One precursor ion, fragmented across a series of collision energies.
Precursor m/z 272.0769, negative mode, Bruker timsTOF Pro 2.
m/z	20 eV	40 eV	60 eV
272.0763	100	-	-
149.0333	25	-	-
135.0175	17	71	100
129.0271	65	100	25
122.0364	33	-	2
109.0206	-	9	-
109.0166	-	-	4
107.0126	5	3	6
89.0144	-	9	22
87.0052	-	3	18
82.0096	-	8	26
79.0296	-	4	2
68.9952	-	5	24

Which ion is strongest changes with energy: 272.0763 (C10H9F3N5O-) at the low end, 135.0175 (C4H2F3N2-) at the high end.
ADDUCT	[M-H]-
FRAGMENTS	149.0333 C5H4F3N2-, 135.0175 C4H2F3N2-, 129.0271 C5H3F2N2-, 122.0364 C5H4N3O-, 89.0144 C5HN2-, 68.9952 CF3-
FORMULA	C10H10F3N5O
NAME	N-(1-methyl-1H-pyrazol-4-yl)-2-[3-(trifluoromethyl)-1H-pyrazol-1-yl]acetamide
SMILES	Cn1cc(NC(=O)Cn2ccc(C(F)(F)F)n2)cn1
